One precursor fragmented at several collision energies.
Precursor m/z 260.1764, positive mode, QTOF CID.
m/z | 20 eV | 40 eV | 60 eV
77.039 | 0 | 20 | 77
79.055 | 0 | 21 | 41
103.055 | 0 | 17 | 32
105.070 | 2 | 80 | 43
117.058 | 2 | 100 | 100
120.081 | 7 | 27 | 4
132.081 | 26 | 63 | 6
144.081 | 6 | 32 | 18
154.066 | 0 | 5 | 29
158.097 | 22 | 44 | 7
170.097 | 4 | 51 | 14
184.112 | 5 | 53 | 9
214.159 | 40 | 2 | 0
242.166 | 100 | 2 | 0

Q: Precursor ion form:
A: [M+H]+
Q: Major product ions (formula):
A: 242.166 C15H20N3+; 105.070 C8H9+; 103.055 C8H7+; 77.039 C6H5+
Q: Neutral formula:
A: C15H21N3O
Q: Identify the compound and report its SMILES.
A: CCC(C)(O)Cc1cn(-c2c(C)cccc2C)nn1
